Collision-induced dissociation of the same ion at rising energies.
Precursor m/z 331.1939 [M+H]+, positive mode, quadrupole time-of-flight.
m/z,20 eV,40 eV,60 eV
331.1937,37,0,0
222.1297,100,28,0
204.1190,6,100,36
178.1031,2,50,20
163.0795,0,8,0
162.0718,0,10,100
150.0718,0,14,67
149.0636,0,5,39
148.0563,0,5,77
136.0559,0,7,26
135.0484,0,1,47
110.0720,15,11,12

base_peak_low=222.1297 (C13H17FNO+); base_peak_high=162.0718 (C10H9FN+)
Proposed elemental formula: C18H23FN4O
Connectivity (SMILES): Cc1nccc(NC(C)c2cc(F)ccc2N2CCC(O)CC2)n1
